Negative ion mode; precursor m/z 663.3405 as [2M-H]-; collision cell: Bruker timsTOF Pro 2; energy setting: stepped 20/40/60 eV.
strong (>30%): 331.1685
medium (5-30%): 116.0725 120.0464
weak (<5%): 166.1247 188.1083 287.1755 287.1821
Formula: C18H24N2O4
Fragments: 188.1083 C12H14NO-; 120.0464 C7H6NO-; 116.0725 C5H10NO2-
Smiles: CC(C)C(NC(=O)C1CCN(C(=O)c2ccccc2)CC1)C(=O)O
Name: (2R)-2-[(1-benzoylpiperidin-4-yl)formamido]-3-methylbutanoic acid
